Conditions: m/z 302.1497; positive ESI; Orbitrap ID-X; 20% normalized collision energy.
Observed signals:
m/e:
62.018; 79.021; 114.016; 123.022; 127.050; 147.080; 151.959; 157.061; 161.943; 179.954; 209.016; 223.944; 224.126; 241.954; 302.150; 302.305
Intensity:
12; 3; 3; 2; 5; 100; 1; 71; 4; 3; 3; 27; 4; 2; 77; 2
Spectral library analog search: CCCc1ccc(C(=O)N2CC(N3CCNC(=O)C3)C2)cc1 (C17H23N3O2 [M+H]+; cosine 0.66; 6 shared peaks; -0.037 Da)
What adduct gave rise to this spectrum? [M+H]+
Which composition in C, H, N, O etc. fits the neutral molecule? C16H19N3O3
Identify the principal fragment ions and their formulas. 147.080 C10H11O+, 127.050 C5H7N2O2+
Translate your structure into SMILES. CCCc1ccc(C(=O)N2CC(N3C(=O)CNC3=O)C2)cc1
